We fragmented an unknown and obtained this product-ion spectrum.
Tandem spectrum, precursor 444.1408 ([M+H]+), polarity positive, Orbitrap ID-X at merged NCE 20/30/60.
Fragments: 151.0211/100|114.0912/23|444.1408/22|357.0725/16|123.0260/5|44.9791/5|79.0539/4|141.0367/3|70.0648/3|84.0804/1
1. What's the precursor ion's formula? C22H26N3O3S2+
2. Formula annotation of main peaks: 357.0725 C18H17N2O2S2+, 151.0211 C8H7OS+, 123.0260 C7H7S+, 114.0912 C6H12NO+, 79.0539 C6H7+, 44.9791 CHS+
3. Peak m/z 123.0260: C7H7S+
4. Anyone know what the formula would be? C22H25N3O3S2
5. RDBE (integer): 12
6. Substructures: amide, methoxy, tertiary amine, thioether, benzene ring, morpholine, thiazole
7. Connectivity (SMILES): COc1ccc2sc(N(CCN3CCOCC3)C(=O)c3ccc(SC)cc3)nc2c1
